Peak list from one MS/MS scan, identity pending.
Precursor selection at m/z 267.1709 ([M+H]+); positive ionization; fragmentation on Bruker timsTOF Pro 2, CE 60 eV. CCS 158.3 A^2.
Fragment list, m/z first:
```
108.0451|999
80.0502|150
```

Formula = C14H22N2O3
Smiles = COCC1CN(C(=O)c2cc[nH]c2C)CC(C)(C)O1
